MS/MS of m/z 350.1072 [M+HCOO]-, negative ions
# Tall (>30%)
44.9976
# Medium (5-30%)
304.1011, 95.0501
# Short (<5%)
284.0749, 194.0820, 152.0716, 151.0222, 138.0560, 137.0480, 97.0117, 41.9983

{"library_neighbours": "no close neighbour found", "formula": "C16H19NO3S", "fragments": "304.1011 C16H18NO3S-; 151.0222 C8H7OS-; 95.0501 C6H7O-", "diagnostic_ions": "41.9983 = cyanate", "smiles": "Cc1cc(C(=O)NCC2(O)CCCc3sccc32)c(C)o1", "instrument": "Orbitrap ID-X, MSn scans merged into one pseudo-MS2", "collision_energy": "NCE 15/20/40/60 merged"}
